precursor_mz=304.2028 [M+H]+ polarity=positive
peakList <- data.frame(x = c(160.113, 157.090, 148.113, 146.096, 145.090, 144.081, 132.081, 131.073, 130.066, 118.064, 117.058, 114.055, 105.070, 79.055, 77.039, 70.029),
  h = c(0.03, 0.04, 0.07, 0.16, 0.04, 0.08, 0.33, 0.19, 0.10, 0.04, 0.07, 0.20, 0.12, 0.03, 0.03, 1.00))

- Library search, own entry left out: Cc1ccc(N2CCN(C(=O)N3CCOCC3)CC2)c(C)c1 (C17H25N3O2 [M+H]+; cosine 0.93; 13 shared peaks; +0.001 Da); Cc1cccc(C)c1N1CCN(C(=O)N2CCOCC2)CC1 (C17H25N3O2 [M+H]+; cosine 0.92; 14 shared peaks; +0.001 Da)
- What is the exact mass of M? 303.1947
- Which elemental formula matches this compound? C17H25N3O2
- Give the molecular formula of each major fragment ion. 132.081 C9H10N+, 114.055 C5H8NO2+, 70.029 C3H4NO+
- Structure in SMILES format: Cc1cc(C)cc(N2CCN(C(=O)N3CCOCC3)CC2)c1
- MS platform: Bruker timsTOF Pro 2
- Energy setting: 60 eV
- Collision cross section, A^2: 172.9
